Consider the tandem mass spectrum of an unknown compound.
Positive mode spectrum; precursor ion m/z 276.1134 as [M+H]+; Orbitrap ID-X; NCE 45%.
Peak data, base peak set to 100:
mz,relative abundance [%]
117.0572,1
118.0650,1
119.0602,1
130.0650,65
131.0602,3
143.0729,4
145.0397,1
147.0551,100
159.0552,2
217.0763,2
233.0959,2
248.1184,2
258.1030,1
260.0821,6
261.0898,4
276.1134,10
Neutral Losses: CH3 (a methyl radical) to 261.0898
Formula: C17H13N3O
Smiles: Cn1cc(C=C2C(=O)Nc3cccnc32)c2ccccc21
